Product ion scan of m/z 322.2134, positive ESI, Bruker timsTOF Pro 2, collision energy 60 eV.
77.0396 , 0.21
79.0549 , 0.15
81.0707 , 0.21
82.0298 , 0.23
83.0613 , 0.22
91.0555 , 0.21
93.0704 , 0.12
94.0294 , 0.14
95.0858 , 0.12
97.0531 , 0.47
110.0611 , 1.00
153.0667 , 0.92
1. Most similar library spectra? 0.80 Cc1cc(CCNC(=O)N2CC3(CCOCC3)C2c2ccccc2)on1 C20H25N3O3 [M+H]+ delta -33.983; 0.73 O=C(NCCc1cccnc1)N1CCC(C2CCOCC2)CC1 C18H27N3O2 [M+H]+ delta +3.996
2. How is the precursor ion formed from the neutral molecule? [M+H]+
3. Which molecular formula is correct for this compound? C17H27N3O3
4. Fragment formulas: 153.0667 C7H9N2O2+; 110.0611 C6H8NO+; 97.0531 C5H7NO+; 83.0613 C4H7N2+; 82.0298 C4H4NO+
5. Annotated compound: N-[2-(3-methyl-1,2-oxazol-5-yl)ethyl]-1-(propan-2-yl)-7-oxa-2-azaspiro[3.5]nonane-2-carboxamide
6. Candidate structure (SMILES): Cc1cc(CCNC(=O)N2CC3(CCOCC3)C2C(C)C)on1
